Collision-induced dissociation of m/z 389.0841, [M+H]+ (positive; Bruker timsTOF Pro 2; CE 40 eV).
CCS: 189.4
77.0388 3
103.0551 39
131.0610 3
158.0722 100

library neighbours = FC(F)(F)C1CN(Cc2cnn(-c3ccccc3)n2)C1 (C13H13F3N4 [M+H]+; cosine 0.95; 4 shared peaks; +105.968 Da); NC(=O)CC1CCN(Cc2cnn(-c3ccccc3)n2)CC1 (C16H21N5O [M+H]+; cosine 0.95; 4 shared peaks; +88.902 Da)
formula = C18H17ClN4O2S
fragments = 103.0551 C8H7+; 77.0388 C6H5+
diagnostic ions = 77.0388 = phenyl
smiles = CN(Cc1cnn(-c2ccccc2)n1)C1CS(=O)(=O)c2ccc(Cl)cc21
name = 5-chloro-3-{methyl[(2-phenyl-2H-1,2,3-triazol-4-yl)methyl]amino}-2,3-dihydro-1lambda6-benzothiophene-1,1-dione
